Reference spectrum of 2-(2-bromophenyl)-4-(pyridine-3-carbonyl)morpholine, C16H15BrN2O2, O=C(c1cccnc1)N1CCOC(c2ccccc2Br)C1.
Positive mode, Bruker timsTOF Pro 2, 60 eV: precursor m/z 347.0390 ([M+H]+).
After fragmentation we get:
108.0446 : 100% C6H6NO+
80.0495 : 67% C5H6N+
79.0414 : 15% C5H5N+
168.9649 : 15% C7H6Br+
78.0340 : 14% C5H4N+
104.0501 : 8%
104.0623 : 5% C8H8+
130.0652 : 4% C9H8N+
CCS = 173.0
